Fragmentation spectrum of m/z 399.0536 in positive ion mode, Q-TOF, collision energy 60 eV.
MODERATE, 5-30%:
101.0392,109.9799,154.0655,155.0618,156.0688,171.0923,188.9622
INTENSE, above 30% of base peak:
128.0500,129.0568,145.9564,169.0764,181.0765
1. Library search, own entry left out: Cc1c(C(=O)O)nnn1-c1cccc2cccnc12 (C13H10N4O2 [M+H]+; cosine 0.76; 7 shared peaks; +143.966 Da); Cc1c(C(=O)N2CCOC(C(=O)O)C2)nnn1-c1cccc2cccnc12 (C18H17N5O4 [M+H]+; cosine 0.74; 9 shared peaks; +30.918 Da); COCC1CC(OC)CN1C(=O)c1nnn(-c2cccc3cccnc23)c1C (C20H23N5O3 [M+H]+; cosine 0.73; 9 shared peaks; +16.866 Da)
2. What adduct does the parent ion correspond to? [M+H]+
3. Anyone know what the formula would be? C18H12Cl2N6O
4. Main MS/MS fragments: 188.9622 C6H3Cl2N2O+; 145.9564 C5H2Cl2N+; 129.0568 C9H7N+; 128.0500 C9H6N+; 109.9799 C5HClN+
5. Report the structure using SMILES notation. c1ccnc2c(-n3nnc(C(=O)Nc4cc(Cl)c(Cl)cn4)c3C)cccc12
